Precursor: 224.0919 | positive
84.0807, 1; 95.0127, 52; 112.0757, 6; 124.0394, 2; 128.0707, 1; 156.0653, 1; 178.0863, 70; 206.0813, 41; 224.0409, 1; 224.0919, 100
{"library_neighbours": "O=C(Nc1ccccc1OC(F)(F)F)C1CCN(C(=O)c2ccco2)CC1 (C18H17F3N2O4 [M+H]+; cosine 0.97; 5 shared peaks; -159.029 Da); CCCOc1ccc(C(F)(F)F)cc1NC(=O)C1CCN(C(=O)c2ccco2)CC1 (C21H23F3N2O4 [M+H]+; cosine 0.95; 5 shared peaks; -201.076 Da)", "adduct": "[M+H]+", "formula": "C11H13NO4", "smiles": "C(=O)(O)C1CCN(C(=O)c2ccco2)CC1", "instrument": "Orbitrap ID-X", "collision_energy": "20% (normalized)"}
